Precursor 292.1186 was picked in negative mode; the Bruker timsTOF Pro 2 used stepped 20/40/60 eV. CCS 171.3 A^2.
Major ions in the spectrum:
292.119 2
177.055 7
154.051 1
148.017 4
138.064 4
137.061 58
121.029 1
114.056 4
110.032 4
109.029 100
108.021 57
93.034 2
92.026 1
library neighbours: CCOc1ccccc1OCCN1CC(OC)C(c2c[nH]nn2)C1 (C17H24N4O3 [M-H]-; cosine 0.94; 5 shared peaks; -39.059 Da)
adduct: [M-H]-
neutral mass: 293.1263
formula: C15H19NO5
groups: carboxylic acid; amide; benzene ring
smiles: CCOc1ccccc1OCC(=O)N(CC(=O)O)C1CC1
